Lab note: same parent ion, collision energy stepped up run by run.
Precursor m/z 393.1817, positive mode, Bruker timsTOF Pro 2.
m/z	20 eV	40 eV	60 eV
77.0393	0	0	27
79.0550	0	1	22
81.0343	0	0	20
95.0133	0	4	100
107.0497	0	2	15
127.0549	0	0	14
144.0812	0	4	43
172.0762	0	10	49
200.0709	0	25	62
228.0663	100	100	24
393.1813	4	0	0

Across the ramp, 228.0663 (C13H10NO3+) is the base peak at the low end and 95.0133 (C5H3O2+) at the high end.
Adduct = [M+H]+
Fragments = 228.0663 C13H10NO3+, 200.0709 C12H10NO2+, 172.0762 C11H10NO+, 144.0812 C10H10N+, 127.0549 C10H7+, 95.0133 C5H3O2+, 77.0393 C6H5+
Formula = C23H24N2O4
Smiles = Cc1ccc(C(=O)Nc2cc(C(C)(C)C)ccc2O)cc1NC(=O)c1ccco1
